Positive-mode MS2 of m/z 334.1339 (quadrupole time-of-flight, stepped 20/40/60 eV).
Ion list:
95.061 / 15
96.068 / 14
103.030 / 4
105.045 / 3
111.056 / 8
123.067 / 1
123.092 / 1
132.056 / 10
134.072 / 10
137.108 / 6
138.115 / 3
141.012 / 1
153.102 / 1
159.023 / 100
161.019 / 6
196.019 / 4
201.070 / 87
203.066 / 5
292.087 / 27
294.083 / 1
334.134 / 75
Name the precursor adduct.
[M+H]+
Suggest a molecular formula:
C15H19N5O2S
Report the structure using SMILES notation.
Cc1nn(C(C)C)c(C)c1S(=O)(=O)N(C)c1cc(C#N)ccn1
